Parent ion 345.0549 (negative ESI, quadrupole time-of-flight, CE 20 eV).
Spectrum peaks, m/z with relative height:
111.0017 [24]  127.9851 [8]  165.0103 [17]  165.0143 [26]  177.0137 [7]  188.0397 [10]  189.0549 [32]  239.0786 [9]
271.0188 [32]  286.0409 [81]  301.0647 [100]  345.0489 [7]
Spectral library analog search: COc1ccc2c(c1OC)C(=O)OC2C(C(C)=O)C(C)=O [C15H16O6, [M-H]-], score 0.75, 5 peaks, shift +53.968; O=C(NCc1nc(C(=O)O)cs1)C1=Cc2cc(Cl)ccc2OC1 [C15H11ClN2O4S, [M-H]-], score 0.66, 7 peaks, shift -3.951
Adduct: [M-H]-
Give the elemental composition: C16H14N2O5S
Does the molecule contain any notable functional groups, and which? carboxylic acid, amide, methoxy, benzene ring, thiazole
Candidate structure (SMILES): COc1cccc2c1OCC(C(=O)NCc1nc(C(=O)O)cs1)=C2
